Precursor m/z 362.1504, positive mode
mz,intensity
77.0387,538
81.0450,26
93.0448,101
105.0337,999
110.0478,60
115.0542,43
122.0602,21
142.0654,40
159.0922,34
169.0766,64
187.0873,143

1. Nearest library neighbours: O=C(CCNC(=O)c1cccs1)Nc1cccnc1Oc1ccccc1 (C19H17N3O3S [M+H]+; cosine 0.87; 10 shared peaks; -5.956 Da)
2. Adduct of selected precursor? [M+H]+
3. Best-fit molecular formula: C21H19N3O3
4. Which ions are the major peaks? 187.0873 C11H11N2O+; 169.0766 C11H9N2+; 105.0337 C7H5O+; 93.0448 C5H5N2+; 77.0387 C6H5+
5. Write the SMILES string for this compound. O=C(CCNC(=O)c1ccccc1)Nc1cccnc1Oc1ccccc1
6. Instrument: Bruker timsTOF Pro 2
7. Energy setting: 60 eV
8. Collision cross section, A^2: 188.1
